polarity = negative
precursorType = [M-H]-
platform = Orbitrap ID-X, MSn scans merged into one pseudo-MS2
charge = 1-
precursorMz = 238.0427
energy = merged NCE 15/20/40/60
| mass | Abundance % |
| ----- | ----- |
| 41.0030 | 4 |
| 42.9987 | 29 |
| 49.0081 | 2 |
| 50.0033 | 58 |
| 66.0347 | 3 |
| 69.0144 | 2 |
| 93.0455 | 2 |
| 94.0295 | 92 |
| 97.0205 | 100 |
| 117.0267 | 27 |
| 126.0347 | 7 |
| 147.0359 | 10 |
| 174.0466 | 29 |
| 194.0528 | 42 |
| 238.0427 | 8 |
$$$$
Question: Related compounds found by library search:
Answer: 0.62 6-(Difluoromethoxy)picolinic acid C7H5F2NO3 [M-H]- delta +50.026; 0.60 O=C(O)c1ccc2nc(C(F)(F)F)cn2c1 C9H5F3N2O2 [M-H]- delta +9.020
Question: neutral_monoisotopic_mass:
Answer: 239.0506
Question: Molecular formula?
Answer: C10H7F2N3O2
Question: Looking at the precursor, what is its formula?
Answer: C10H6F2N3O2-
Question: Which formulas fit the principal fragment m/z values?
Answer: 194.0528 C9H6F2N3-, 174.0466 C9H5FN3-, 97.0205 C4H2FN2-
Question: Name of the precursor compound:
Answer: 5-(difluoromethyl)-1-(pyridin-4-yl)-1H-pyrazole-4-carboxylic acid
Question: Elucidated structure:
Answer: FC(F)c1c(C(=O)O)cnn1-c1ccncc1
